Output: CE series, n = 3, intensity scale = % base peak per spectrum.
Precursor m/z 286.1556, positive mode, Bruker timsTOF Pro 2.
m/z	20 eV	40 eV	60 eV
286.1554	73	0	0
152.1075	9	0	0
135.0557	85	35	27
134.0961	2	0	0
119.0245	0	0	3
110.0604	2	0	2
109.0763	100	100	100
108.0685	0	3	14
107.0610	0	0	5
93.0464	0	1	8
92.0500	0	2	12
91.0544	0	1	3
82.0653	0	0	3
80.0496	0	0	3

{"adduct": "[M+H]+", "fragments": "135.0557 C7H7N2O+, 109.0763 C6H9N2+, 108.0685 C6H8N2+, 92.0500 C6H6N+", "formula": "C16H19N3O2", "smiles": "N(C(=O)NCC(O)Cc1ccccc1)c1ccncc1C"}
